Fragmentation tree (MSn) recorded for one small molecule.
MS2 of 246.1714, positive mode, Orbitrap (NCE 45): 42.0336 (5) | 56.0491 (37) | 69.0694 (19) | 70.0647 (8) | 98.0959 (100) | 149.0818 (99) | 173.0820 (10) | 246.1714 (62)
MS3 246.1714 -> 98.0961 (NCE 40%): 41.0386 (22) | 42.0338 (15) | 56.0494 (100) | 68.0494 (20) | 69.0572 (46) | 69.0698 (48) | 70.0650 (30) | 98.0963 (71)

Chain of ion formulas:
C13H20N5+ -(C7H8N4)-> C6H12N+
adduct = [M+H]+
formula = C13H19N5
smiles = CC1CCNCC1N(C)c1ncnc2[nH]ccc12
